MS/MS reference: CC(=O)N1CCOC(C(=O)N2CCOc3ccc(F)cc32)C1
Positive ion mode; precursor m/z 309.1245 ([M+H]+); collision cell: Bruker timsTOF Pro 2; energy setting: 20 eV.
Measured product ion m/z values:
m/z intensidade atribuição
128.071 100 C6H10NO2+
309.125 71 C15H18FN2O4+
86.060 50 C4H8NO+
267.115 10 C13H16FN2O3+
154.068 5 C8H9FNO+
